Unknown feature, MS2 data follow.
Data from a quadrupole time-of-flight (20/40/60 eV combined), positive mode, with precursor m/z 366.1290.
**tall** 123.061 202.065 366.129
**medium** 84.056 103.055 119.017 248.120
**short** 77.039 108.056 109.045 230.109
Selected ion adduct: [M+H]+. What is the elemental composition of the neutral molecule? C17H20FN3O3S. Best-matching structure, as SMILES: O=C(CC(C)c1ccc(F)cc1)Nc1ccnn1C1CCS(=O)(=O)C1.
